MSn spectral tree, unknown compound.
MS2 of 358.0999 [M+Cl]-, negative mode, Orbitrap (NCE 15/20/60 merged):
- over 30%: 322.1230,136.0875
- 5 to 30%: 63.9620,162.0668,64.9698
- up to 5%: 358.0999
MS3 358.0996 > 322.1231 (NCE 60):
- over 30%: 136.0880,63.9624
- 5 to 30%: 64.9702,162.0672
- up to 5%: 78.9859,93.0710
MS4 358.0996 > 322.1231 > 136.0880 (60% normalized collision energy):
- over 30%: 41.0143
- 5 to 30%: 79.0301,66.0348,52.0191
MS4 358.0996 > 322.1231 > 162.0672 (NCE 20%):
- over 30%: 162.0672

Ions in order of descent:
C15H21ClN3O3S- -(ClH)-> C15H20N3O3S- -(C8H10O3S)-> C7H10N3-
C15H21ClN3O3S- -(ClH)-> C15H20N3O3S- -(C7H12O2S)-> C8H8N3O-
FORMULA	C15H21N3O3S
SMILES	Cc1c(NC(=O)C2CC23CCS(=O)(=O)CC3)n[nH]c1C1CC1
